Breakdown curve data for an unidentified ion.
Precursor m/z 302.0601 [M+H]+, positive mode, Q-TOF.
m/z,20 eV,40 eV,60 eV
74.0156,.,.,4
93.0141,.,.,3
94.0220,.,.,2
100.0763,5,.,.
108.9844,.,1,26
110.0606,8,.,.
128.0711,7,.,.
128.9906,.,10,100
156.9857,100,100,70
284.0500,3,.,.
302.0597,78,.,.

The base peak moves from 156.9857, C7H3ClFO+, at the lowest energy to 128.9906, C6H3ClF+, at the highest.
Q: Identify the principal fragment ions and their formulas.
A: 156.9857 C7H3ClFO+, 128.9906 C6H3ClF+, 108.9844 C6H2Cl+
Q: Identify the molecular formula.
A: C13H13ClFNO4
Q: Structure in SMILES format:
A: O=C(c1ccc(Cl)cc1F)N1CCC(O)(C(=O)O)CC1
